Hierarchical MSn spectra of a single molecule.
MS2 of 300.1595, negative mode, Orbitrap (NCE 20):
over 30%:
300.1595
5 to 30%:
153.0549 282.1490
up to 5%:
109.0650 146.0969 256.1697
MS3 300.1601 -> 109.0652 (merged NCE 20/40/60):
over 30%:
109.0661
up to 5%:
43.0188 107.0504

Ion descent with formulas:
C18H22NO3- -(C11H13NO2)-> C7H9O-
Adduct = [M-H]-
Formula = C18H23NO3
Smiles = O=C(O)C1CCCCC1C(=O)Nc1ccc2c(c1)CCCC2
